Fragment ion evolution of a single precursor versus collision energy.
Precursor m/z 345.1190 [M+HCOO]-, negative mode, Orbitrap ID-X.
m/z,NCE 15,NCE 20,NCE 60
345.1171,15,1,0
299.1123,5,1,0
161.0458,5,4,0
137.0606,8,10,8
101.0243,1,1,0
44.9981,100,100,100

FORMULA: C14H20O7
NP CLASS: Shikimates and Phenylpropanoids > Phenylethanoids (C6-C2) > Phenylethanoids
SMILES: OCCc1ccc(OC2OC(CO)C(O)C(O)C2O)cc1
NAME: Icariside D2
REPORTED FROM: Rhodiola crenulata
